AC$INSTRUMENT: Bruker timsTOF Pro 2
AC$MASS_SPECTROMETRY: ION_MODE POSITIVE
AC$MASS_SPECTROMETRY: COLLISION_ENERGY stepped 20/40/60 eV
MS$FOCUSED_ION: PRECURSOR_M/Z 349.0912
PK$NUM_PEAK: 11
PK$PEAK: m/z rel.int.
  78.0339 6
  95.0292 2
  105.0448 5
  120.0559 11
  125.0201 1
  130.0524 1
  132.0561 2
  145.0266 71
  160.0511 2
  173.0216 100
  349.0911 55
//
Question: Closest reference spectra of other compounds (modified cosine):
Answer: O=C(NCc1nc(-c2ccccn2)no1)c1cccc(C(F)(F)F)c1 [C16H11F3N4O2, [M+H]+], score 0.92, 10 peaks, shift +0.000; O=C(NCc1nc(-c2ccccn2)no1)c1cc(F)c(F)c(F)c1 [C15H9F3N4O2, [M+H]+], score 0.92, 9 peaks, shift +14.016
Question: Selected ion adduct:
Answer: [M+H]+
Question: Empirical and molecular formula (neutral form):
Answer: C16H11F3N4O2
Question: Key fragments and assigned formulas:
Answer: 173.0216 C8H4F3O+, 145.0266 C7H4F3+, 120.0559 C6H6N3+
Question: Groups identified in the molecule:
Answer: amide, benzene ring, pyridine, trifluoromethyl
Question: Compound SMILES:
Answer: n1c(-c2ccccn2)noc1CNC(=O)c1ccc(C(F)(F)F)cc1
